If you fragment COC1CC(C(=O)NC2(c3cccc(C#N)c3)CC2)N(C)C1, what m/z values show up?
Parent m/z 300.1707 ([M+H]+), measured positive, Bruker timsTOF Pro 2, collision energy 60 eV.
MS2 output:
67.042 / 12
80.050 / 3
82.065 / 100
114.091 / 6
CCS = 174.3
